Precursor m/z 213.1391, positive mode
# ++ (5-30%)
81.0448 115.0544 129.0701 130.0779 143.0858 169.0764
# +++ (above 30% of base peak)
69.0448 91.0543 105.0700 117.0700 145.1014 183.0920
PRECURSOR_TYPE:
[M+H]+
Possible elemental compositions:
C14H16N2 (+2.2 ppm), C11H17FN2O (-3.1 ppm)
Based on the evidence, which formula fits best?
C14H16N2
Precursor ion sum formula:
C14H17N2+
Informative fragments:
91.0543 = benzyl/tropylium
Superclass/class:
Benzenoids / Indanes
Propose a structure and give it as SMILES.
CCC1(c2cnc[nH]2)Cc2ccccc2C1
What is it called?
Atipamezole
Which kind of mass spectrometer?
Orbitrap ID-X
Collision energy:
60% (normalized)
